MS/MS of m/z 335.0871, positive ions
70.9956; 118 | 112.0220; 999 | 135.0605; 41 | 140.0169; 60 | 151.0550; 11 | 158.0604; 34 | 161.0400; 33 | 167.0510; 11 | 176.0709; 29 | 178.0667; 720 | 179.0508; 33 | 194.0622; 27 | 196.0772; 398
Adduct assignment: [M+H]+. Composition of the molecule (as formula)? C16H15FN2O3S. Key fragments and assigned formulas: 196.0772 C10H11FNO2+, 179.0508 C10H8FO2+, 178.0667 C10H9FNO+, 161.0400 C10H6FO+, 158.0604 C10H8NO+, 140.0169 C6H6NOS+, 135.0605 C9H8F+, 112.0220 C5H6NS+. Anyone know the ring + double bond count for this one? 10. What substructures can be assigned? carboxylic acid, amide, benzene ring, thiazole, aryl fluoride. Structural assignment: Cc1nc(CC(=O)N2CCc3c(F)ccc(C(=O)O)c3C2)cs1. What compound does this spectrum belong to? 5-fluoro-2-[2-(2-methyl-1,3-thiazol-4-yl)acetyl]-1,2,3,4-tetrahydroisoquinoline-8-carboxylic acid. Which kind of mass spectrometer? Bruker timsTOF Pro 2. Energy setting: 40 eV. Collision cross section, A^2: 176.5.
